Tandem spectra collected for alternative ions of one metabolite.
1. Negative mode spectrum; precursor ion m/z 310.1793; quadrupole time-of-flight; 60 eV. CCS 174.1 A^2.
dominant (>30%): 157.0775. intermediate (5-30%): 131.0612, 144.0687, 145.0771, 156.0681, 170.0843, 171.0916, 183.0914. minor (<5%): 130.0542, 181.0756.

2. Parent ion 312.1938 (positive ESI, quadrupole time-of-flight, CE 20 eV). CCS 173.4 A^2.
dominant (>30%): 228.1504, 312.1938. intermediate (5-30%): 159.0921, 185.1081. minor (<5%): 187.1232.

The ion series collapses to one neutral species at 311.1866 from 310.1793 as [M-H]-; 311.1865 from 312.1938 as [M+H]+.
Candidate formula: C16H21N7
Q: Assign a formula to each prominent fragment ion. from the [M+H]+ precursor, 228.1504 C14H18N3+, 187.1232 C12H15N2+, 185.1081 C12H13N2+, 159.0921 C10H11N2+
Assigned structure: Cc1ccc2[nH]c(C3CCCN(Cc4nnnn4C)C3)nc2c1
Name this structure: 5-methyl-2-{1-[(1-methyl-1H-1,2,3,4-tetrazol-5-yl)methyl]piperidin-3-yl}-1H-1,3-benzodiazole
